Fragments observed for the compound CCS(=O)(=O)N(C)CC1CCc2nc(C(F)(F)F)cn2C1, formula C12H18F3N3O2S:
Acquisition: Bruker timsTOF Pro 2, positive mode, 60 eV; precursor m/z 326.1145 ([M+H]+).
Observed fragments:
    189.064   100 [C8H8F3N2+]
    169.058   43 [C8H7F2N2+]
    150.040   19
    130.034   14
    175.048   14 [C7H6F3N2+]
    163.048   7 [C6H6F3N2+]
    155.042   6
CCS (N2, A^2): 163.2
